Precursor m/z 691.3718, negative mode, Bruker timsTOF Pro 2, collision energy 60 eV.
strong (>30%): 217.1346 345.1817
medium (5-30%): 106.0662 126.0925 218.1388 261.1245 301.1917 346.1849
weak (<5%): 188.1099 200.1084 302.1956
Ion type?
[2M-H]-
Theoretical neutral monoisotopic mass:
346.1893
Give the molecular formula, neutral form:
C19H26N2O4
What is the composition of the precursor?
C38H51N4O8-
Structure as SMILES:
CCC(C)C(=O)N1CCCC(C(=O)Nc2cc(C(=O)O)ccc2C)C1
